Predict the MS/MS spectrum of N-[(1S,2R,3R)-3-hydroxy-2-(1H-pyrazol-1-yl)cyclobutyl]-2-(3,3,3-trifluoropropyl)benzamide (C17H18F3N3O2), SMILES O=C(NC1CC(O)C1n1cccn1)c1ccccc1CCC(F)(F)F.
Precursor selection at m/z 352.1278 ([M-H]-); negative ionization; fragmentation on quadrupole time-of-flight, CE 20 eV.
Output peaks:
5-30%: 135.0567 [C7H7N2O-] / 156.0457 [C10H6NO-] / 196.0581 [C10H8F2NO-] / 216.0641 [C10H9F3NO-] / 217.1344 / 226.0484 [C11H7F3NO-] / 227.0564 [C11H8F3NO-] / 242.0802 [C12H11F3NO-] / 274.0993 / 307.1061 [C16H14F3N2O-] / 312.1158 [C17H15FN3O2-] / 314.1111 [C17H14F2N3O-] / 332.1226 [C17H16F2N3O2-] | 30-100%: 176.0519 [C10H7FNO-] / 334.1177 [C17H15F3N3O-] / 352.1278 [C17H17F3N3O2-]
CCS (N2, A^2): 176.2
